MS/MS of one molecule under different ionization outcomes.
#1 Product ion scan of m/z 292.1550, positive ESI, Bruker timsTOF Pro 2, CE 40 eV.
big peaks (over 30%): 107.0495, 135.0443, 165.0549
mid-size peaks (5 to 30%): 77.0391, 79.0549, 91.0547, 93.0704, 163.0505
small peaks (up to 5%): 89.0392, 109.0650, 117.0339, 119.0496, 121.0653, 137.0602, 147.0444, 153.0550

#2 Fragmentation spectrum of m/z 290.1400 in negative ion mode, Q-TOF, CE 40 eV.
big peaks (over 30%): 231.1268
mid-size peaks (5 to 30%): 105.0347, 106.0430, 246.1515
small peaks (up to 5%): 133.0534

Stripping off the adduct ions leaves 291.1477 from 292.1550 as [M+H]+; 291.1473 from 290.1400 as [M-H]-.
{"formula": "C16H21NO4", "fragments": "from the [M+H]+ precursor, 165.0549 C9H9O3+, 135.0443 C8H7O2+, 107.0495 C7H7O+, 79.0549 C6H7+, 77.0391 C6H5+", "smiles": "COc1ccc(C(=O)O)cc1CN1CCOC2CCCC21", "name": "rac-3-{[(4aR,7aS)-octahydrocyclopenta[b][1,4]oxazin-4-yl]methyl}-4-methoxybenzoic acid"}
